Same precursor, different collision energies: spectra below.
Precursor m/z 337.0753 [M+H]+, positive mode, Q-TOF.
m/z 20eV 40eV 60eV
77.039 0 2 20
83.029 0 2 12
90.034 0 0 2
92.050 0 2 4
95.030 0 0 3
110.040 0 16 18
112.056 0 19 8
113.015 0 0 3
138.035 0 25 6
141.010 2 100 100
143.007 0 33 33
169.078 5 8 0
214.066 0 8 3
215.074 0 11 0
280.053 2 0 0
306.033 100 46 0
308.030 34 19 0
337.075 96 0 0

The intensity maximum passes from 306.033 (C15H10ClFNO3+) at low energy to 141.010 (C7H6ClO+) at high energy.
- Interpreted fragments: 306.033 C15H10ClFNO3+; 141.010 C7H6ClO+; 138.035 C7H5FNO+; 112.056 C6H7FN+; 110.040 C6H5FN+; 77.039 C6H5+
- Give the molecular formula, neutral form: C16H14ClFN2O3
- Annotated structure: CNC(=O)c1cc(NC(=O)Cc2ccc(O)cc2Cl)ccc1F
